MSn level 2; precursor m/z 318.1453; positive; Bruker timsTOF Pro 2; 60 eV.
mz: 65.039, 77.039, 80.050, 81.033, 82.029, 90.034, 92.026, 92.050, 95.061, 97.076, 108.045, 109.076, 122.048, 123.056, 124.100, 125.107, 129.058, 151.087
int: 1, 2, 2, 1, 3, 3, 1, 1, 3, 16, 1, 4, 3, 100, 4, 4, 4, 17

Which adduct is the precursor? [M+H]+. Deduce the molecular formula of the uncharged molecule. C16H19N3O4. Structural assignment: c1(C)c(C(=O)Nc2cccc(OCC(=O)O)c2)c(C)nn1CC. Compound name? 2-[3-(1-ethyl-3,5-dimethyl-1H-pyrazole-4-amido)phenoxy]acetic acid.
